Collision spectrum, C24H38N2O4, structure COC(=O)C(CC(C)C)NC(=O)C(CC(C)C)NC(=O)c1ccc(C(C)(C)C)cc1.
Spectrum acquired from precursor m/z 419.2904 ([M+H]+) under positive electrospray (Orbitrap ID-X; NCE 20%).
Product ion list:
mass/charge,height %,label
274.181,100.0,C17H24NO2+
246.185,78.1,C16H24NO+
161.096,30.4,C11H13O+
146.118,20.1,C7H16NO2+
86.096,2.9,C5H12N+
